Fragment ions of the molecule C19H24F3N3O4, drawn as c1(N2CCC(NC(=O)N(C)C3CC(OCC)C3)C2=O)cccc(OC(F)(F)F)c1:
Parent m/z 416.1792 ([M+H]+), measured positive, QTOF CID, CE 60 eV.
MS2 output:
strong (>30%): 71.049 [C4H7O+] 84.081 [C5H10N+] 130.066 [C9H8N+] 158.061 [C10H8NO+] 188.033 [C8H5F3NO+] 190.048 [C8H7F3NO+] 216.064 [C10H9F3NO+]
medium (5-30%): 244.059 [C11H9F3NO2+]
